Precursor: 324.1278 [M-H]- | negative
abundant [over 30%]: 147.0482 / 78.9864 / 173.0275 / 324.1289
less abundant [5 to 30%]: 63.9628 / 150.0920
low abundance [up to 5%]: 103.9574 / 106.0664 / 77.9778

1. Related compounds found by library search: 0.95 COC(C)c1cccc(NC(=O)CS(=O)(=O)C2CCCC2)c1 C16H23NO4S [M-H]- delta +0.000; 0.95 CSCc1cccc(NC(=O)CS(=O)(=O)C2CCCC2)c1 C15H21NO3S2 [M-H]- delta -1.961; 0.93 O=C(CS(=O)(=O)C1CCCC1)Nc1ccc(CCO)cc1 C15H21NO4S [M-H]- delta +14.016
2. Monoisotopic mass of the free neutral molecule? 325.1348
3. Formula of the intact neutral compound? C16H23NO4S
4. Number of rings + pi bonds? 6
5. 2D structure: CCOCc1cccc(NC(=O)CS(=O)(=O)C2CCCC2)c1
6. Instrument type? Bruker timsTOF Pro 2
7. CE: 20/40/60 eV combined
8. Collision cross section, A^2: 182.2
